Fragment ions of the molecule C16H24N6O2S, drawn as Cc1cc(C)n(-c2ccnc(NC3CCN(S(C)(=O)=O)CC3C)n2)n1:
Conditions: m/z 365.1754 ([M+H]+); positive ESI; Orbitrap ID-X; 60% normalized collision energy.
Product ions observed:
[98.0961, 100]
[69.0695, 70]
[96.0805, 49]
[190.1087, 23]
[97.0757, 16]
[82.0648, 11]
[68.0492, 10]
[41.0384, 9]
[94.0397, 8]
[81.0002, 8]
[97.0882, 8]
[108.0110, 6]
[56.0492, 6]
[79.0539, 5]
[70.0648, 5]
[122.0710, 4]
